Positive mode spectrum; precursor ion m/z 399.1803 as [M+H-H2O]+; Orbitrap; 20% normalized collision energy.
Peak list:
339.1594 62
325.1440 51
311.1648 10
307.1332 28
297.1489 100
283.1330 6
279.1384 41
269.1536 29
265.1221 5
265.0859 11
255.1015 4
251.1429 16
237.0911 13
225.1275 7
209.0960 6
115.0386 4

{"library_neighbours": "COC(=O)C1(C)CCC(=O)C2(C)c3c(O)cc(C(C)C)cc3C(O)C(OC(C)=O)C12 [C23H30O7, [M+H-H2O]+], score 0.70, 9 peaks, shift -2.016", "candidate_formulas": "C23H28O7 (+0.2 ppm), C9H22F6N10O2 (+1.1 ppm), C14H27F3N6O3S (+4.4 ppm); 67 CHNOPSFCl formulas within 5 ppm", "formula": "C23H28O7", "precursor_ion": "C23H27O6+", "neutral_losses": "C2H4O2 (acetic acid) to 339.1594", "class": "Lipids and lipid-like molecules / Steroids and steroid derivatives", "smiles": "COC(=O)C1(C)C(=O)C=CC2(C)c3c(O)cc(C(C)C)cc3C(O)C(OC(C)=O)C12", "reported_from": "Leonurus sibiricus, Chaiturus marrubiastrum"}
